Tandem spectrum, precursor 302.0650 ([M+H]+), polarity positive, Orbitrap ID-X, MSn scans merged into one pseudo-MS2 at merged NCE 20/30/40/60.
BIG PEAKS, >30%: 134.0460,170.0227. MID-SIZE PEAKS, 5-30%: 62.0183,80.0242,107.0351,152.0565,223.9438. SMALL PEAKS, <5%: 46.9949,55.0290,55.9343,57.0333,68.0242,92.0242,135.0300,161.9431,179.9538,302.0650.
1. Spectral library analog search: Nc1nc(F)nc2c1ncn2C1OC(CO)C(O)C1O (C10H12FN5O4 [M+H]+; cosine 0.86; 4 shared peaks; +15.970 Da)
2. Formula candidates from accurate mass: C10H12ClN5O4 (-0.2 ppm), C7H12F5NO6 (-2.5 ppm), C8H16NO9P (+4.8 ppm); 22 CHNOPSFCl formulas within 5 ppm
3. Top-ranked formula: C10H12ClN5O4
4. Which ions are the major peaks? 170.0227 C5H5ClN5+, 134.0460 C5H4N5+
5. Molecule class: Purine nucleosides
6. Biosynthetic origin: Carbohydrates; Nucleosides; Purine nucleos(t)ides
7. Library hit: 2-Chloroadenosine
8. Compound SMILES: Nc1nc(Cl)nc2c1ncn2C1OC(CO)C(O)C1O
9. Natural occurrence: Ophiocordyceps sinensis
